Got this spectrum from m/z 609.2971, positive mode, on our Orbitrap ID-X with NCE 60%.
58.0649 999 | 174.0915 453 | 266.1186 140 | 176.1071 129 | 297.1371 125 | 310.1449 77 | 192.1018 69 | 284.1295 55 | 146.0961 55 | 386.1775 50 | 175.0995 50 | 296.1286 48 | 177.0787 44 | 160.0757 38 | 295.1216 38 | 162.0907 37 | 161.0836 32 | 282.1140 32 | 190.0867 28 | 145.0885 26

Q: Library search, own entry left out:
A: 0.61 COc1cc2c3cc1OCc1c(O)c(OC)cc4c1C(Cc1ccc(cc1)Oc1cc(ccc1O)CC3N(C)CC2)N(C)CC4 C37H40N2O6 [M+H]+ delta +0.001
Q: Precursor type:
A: [M]+
Q: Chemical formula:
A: C37H41N2O6+
Q: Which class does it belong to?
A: Organooxygen compounds / Ethers
Q: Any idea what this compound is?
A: tubocurarine chloride
Q: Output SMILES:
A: COc1cc2c3cc1Oc1cc(ccc1O)CC1c4c(cc(OC)c(O)c4Oc4ccc(cc4)CC3N(C)CC2)CC[N+]1(C)C
